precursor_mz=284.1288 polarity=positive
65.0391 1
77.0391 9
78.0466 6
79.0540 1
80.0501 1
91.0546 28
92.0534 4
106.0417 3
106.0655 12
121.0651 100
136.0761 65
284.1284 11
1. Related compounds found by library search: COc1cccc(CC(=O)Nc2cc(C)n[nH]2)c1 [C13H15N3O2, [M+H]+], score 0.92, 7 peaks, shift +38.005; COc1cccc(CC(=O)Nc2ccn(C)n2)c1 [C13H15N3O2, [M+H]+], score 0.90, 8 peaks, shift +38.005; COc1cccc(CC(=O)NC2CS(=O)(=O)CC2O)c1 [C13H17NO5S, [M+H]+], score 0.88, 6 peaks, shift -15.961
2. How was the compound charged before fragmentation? [M+H]+
3. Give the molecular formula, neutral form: C17H17NO3
4. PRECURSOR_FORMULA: C17H18NO3+
5. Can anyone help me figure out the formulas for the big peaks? 136.0761 C8H10NO+, 121.0651 C8H9O+, 106.0655 C7H8N+, 106.0417 C7H6O+, 91.0546 C7H7+, 78.0466 C6H6+, 77.0391 C6H5+
6. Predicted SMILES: O=C(Cc1cccc(OC)c1)N1CCOc2ccccc21
7. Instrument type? Bruker timsTOF Pro 2
8. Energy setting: stepped 20/40/60 eV
9. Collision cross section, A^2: 166.3
